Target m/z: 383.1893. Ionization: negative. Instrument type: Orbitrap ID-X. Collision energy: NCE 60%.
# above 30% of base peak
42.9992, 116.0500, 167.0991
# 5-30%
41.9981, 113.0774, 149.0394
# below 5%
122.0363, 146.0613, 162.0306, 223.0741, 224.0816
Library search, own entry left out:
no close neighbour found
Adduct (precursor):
[M-H]-
What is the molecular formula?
C19H25BN4O4
Key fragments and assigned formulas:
167.0991 C7H12BN2O2-, 116.0500 C8H6N-, 113.0774 C5H10BO2-, 42.9992 BO2-, 41.9981 CNO-
Which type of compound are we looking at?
Organic acids and derivatives > Carboxylic acids and derivatives > Amino acids, peptides, and analogues
What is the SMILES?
c1ccccc1CC(NC(=O)c1cnccn1)C(=O)NC(CC(C)C)B(O)O
What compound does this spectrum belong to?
Bortezomib
